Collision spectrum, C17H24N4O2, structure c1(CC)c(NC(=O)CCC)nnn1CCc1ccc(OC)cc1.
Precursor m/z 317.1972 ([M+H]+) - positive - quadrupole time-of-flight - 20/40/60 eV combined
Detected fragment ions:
'77.0394','10'
'79.0550','11'
'91.0550','5'
'103.0549','13'
'105.0704','26'
'120.0575','7'
'135.0811','100'
'317.1981','13'
Ion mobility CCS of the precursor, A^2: 178.2
